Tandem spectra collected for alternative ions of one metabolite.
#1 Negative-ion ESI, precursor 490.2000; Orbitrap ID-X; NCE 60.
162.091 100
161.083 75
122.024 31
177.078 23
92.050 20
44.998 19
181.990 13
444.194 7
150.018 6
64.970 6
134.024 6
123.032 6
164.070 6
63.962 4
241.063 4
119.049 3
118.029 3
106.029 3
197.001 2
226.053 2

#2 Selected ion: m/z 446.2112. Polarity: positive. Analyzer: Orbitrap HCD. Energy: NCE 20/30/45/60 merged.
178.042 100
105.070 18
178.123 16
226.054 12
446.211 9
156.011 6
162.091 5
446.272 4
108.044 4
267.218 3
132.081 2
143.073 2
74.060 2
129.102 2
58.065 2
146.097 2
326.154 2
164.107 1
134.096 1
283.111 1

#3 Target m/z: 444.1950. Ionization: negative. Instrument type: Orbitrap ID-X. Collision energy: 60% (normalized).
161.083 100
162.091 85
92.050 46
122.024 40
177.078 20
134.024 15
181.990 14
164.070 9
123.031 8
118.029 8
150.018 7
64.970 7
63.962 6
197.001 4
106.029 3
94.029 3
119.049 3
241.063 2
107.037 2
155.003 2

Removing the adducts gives 445.2018 from 490.2000 as [M+HCOO]-; 445.2039 from 446.2112 as [M+H]+; 445.2023 from 444.1950 as [M-H]-.
formula	C23H31N3O4S
fragments	from the [M+HCOO]- precursor, 444.194 C23H30N3O4S-, 181.990 C7H4NO3S-, 162.091 C10H12NO-, 92.050 C6H6N-, 64.970 HO2S-
smiles	CC(C)C(=O)Nc1ccc(S(=O)(=O)NCCCN2CCOC(c3ccccc3)C2)cc1
